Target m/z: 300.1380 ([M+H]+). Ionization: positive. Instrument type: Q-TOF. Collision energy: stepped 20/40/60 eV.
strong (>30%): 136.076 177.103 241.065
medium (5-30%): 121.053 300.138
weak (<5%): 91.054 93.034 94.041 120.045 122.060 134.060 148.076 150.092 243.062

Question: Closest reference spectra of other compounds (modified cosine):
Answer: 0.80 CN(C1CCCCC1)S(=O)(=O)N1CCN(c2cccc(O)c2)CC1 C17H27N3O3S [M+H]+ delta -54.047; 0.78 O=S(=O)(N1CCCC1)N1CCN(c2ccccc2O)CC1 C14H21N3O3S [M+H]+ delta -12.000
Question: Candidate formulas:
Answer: C13H21N3O3S (+1.2 ppm), C12H23ClFNO4 (+2.5 ppm), C12H26ClNO3S (-4.9 ppm), C13H24ClF2NS (+7.1 ppm); 31 CHNOPSFCl formulas within 10 ppm
Question: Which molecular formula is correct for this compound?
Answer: C13H21N3O3S
Question: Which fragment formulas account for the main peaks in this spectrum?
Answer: 241.065 C10H13N2O3S+; 177.103 C10H13N2O+; 150.092 C9H12NO+; 136.076 C8H10NO+; 121.053 C7H7NO+
Question: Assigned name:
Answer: N-ethyl-4-(3-hydroxyphenyl)-N-methylpiperazine-1-sulfonamide
Question: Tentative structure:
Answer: CCN(C)S(=O)(=O)N1CCN(c2cccc(O)c2)CC1
